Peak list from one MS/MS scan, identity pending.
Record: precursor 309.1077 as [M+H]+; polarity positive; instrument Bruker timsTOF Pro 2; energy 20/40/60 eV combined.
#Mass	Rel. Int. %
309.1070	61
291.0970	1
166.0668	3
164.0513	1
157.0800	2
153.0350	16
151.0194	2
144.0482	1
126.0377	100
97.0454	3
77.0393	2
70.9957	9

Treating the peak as [M+H]+ leaves a neutral of 309.1077 - 1.0073 = 308.1004 Da.
Searched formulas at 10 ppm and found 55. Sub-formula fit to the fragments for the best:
C8H17FN8S2 +0.8 ppm, 99%
C15H17FN2O2S +3.1 ppm, 100%
C7H13F5N6O2 -5.2 ppm, 100%
C12H15F3N2O4 +6.6 ppm, 99%
Coverage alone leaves C15H17FN2O2S and C7H13F5N6O2 tied. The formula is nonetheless C15H17FN2O2S (+3.1 ppm, RDBE 8).
Breaking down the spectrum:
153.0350 C8H6FO2+, loss of C7H12N2S
126.0377 C6H8NS+, loss of C9H10FNO2
97.0454 C6H6F+, loss of C9H12N2O2S
Likely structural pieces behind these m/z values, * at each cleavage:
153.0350 *Cc1ccc(F)cc1C(=O)O
126.0377 *Cc1csc(CC)n1
97.0454 *c1ccc(F)cc1*
Solution: 2-({[(2-ethyl-1,3-thiazol-4-yl)methyl](methyl)amino}methyl)-5-fluorobenzoic acid (C15H17FN2O2S), SMILES C(=O)(O)c1cc(F)ccc1CN(C)Cc1csc(CC)n1.
